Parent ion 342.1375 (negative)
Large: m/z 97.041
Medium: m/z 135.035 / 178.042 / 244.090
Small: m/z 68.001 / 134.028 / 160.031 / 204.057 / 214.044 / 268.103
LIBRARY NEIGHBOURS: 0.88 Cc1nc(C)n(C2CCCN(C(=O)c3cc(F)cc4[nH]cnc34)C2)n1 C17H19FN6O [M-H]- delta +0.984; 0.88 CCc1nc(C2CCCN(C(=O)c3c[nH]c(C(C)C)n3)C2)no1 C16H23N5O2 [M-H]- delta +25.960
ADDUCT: [M-H]-
CANDIDATE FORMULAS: C17H18FN5O2 (+0.9 ppm), C12H21F4N5S (-1.8 ppm), C13H24ClF2N3O3 (-7.7 ppm), C15H17F4N5 (+8.1 ppm), C17H23F2NO2S (+8.8 ppm); 48 CHNOPSFCl formulas within 10 ppm
FORMULA: C17H18FN5O2
GROUPS: amide, benzene ring, piperidine, imidazole, aryl fluoride
NAME: 4-[2-(5-ethyl-1,2,4-oxadiazol-3-yl)piperidine-1-carbonyl]-6-fluoro-1H-1,3-benzodiazole
SMILES: CCc1nc(C2CCCCN2C(=O)c2cc(F)cc3[nH]cnc23)no1
INSTRUMENT: Bruker timsTOF Pro 2
COLLISION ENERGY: 40 eV
CCS: 182.7
